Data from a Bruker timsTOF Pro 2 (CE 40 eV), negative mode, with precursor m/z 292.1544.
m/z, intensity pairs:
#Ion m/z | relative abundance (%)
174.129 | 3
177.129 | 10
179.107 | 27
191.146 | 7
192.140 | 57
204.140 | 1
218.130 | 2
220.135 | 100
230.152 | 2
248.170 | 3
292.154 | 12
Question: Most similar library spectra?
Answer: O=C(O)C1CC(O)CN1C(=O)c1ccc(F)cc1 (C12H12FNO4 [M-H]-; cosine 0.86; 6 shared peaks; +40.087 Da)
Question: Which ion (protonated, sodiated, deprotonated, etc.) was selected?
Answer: [M-H]-
Question: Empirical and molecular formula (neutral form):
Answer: C16H23NO4
Question: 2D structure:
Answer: O=C(O)C1CC(O)CN1C(=O)C12CC3CC(CC(C3)C1)C2
